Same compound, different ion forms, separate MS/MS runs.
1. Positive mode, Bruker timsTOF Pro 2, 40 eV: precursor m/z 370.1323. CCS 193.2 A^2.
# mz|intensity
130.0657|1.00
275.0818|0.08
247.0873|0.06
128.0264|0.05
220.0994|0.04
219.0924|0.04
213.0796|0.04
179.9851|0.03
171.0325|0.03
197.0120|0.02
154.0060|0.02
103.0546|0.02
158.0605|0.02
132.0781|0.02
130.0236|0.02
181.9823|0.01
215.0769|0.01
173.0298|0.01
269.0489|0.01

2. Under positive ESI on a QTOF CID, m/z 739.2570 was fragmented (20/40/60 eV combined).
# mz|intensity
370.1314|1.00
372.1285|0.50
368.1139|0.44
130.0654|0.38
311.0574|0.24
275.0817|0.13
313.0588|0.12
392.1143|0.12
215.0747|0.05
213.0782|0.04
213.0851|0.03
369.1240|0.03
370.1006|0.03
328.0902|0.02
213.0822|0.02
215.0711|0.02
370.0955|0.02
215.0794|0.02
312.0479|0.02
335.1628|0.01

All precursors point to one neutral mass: 369.1250 from 370.1323 as [M+H]+, 369.1249 from 739.2570 as [2M+H]+.
Formula: C20H20ClN3O2
Fragments: from the [M+H]+ precursor, 275.0818 C17H11N2O2+, 247.0873 C16H11N2O+, 220.0994 C15H12N2+, 130.0657 C9H8N+, 128.0264 C6H7ClN+
Name: 4-chloro-3-[2-(1H-indol-3-yl)acetamido]-N-(propan-2-yl)benzamide
Smiles: c1[nH]c2ccccc2c1CC(=O)Nc1cc(C(=O)NC(C)C)ccc1Cl
